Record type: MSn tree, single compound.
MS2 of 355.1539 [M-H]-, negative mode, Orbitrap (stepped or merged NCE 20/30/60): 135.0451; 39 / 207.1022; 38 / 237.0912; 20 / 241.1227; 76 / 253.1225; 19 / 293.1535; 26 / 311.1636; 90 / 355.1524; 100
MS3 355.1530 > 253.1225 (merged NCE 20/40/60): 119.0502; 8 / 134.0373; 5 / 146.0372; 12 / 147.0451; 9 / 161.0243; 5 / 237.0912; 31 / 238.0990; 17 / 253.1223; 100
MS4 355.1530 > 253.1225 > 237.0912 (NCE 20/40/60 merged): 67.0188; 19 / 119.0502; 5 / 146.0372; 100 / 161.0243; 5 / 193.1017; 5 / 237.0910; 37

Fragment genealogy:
C21H23O5- -(C4H6O3)-> C17H17O2- -(CH4)-> C16H13O2-
formula	C21H24O5
smiles	COc1cc(CCc2ccccc2)c(C(=O)O)c2c1CC(C(C)(C)O)O2
